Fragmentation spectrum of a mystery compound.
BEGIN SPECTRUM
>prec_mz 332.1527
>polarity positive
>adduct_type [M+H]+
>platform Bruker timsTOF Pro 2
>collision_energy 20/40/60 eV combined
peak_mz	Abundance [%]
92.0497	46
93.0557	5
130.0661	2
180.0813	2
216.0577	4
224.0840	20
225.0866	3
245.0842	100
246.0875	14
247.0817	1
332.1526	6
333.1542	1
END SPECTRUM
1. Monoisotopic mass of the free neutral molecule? 331.1451
2. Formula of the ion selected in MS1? C18H23ClN3O+
3. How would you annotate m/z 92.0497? C6H6N+
4. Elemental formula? C18H22ClN3O
5. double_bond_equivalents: 9
6. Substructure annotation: secondary amine, tertiary amine, benzene ring, pyridine, morpholine, aryl chloride
7. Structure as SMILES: O1CCN(C(CNCc2cccnc2)c2ccccc2Cl)CC1
